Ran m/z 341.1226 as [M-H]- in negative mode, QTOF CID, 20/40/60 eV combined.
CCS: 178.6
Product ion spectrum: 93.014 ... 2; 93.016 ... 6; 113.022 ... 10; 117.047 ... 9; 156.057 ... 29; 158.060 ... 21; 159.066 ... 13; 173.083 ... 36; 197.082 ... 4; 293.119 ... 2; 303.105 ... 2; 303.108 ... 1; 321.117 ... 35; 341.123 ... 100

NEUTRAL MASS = 342.1292
FRAGMENTS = 321.117 C18H14FN4O-, 173.083 C9H9N4-, 156.057 C9H6N3-, 113.022 C6H3F2-
NEUTRAL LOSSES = FH (hydrogen fluoride) to 321.117
FORMULA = C18H16F2N4O
SMILES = Cn1cnnc1-c1ccccc1NC(=O)CCc1cc(F)ccc1F
